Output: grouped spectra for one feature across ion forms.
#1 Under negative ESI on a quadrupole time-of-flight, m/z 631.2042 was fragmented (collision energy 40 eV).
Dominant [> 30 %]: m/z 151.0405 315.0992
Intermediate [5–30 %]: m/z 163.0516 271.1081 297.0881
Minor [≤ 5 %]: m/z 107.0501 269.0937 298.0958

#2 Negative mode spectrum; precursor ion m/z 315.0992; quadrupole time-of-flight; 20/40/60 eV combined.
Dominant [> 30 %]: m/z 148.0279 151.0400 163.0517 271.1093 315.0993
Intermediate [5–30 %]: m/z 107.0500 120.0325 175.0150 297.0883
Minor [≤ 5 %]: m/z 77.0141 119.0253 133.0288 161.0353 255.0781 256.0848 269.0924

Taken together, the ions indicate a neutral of 316.1057 from 631.2042 as [2M-H]-, 316.1065 from 315.0992 as [M-H]-.
1. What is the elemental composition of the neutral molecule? C16H16N2O5
2. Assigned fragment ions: from the [M-H]- precursor, 271.1093 C15H15N2O3-; 175.0150 C8H3N2O3-; 163.0517 C8H7N2O2-; 151.0400 C8H7O3-; 148.0279 C7H4N2O2-
3. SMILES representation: Cn1c(=O)oc2cc(NC(=O)C3CC=CCC3C(=O)O)ccc21
